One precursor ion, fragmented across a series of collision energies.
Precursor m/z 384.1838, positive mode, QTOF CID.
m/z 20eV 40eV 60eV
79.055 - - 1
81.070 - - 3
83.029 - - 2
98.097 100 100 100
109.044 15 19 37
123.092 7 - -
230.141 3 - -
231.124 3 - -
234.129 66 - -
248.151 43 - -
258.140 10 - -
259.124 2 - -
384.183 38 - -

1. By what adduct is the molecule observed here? [M+H]+
2. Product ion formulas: 248.151 C12H18N5O+; 234.129 C14H17FNO+; 109.044 C7H6F+; 98.097 C6H12N+
3. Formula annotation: C20H22FN5O2
4. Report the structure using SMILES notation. Cn1cc(-c2nc(C3CCCCCN3C(=O)Cc3ccccc3F)no2)cn1
